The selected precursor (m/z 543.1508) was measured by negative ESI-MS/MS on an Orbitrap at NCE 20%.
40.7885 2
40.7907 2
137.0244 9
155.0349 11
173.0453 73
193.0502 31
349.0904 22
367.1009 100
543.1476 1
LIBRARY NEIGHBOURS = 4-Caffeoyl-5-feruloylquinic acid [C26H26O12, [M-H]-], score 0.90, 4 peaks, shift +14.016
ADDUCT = [M-H]-
FORMULA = C27H28O12
FRAGMENTS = 193.0502 C10H9O4-; 173.0453 C7H9O5-; 155.0349 C7H7O4-; 137.0244 C7H5O3-
CLASS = Alcohols and polyols
SMILES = COc1cc(C=CC(=O)OC2CC(O)(C(=O)O)CC(O)C2OC(=O)C=Cc2ccc(O)c(OC)c2)ccc1O
NAME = 4,5-Diferuloylquinic acid
REPORTED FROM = Artemisia annua
